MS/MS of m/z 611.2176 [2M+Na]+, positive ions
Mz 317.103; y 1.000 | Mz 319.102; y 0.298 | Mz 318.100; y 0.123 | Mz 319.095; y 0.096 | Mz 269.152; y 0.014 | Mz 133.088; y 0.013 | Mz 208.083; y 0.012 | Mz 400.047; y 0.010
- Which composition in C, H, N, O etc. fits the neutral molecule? C15H19ClN2O2
- Enter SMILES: CN1CCOC(C(=O)N2CC(c3ccc(Cl)cc3)C2)C1
- Compound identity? 2-[3-(4-chlorophenyl)azetidine-1-carbonyl]-4-methylmorpholine
- Which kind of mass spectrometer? Bruker timsTOF Pro 2
- CE: 40 eV
- CCS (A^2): 264.4
